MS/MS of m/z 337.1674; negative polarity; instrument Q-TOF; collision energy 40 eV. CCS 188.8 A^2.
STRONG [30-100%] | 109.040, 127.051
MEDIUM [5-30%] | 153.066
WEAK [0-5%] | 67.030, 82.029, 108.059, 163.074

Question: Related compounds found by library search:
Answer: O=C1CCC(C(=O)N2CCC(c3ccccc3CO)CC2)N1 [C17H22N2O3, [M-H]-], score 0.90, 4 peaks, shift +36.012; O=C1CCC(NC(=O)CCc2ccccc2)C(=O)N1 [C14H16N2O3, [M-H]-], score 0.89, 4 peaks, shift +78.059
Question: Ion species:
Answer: [M-H]-
Question: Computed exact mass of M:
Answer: 338.1743
Question: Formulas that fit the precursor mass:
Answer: C19H22N4O2 (+1.2 ppm), C14H23ClN8 (+3.7 ppm), C12H19FN10O (+5.7 ppm), C13H27ClN4O4 (+7.7 ppm); 39 CHNOPSFCl formulas within 10 ppm
Question: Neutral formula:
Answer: C19H22N4O2
Question: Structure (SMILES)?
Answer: O=C1CCC(C(=O)NC2CCCc3c2cnn3Cc2ccccc2)N1
